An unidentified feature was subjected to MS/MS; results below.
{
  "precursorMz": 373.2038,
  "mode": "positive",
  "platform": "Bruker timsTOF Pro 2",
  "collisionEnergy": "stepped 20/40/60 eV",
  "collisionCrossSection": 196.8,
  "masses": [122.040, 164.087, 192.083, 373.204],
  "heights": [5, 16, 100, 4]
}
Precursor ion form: [M+H]+
Q: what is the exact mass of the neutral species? 372.1962
PRECURSOR_FORMULA: C20H26FN4O2+
Formula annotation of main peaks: 192.083 C11H11FNO+; 164.087 C10H11FN+; 122.040 C7H5FN+
Peak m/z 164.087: C10H11FN+
Which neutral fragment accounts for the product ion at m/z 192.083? C9H15N3O
Identify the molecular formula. C20H25FN4O2
Calc. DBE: 10
Contained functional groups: amide; aniline nitrogen; benzene ring; pyrrolidine; aryl fluoride
What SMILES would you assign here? CCc1n[nH]c(=O)c(CNC(=O)c2ccc(N3CCCC3)c(F)c2)c1CC
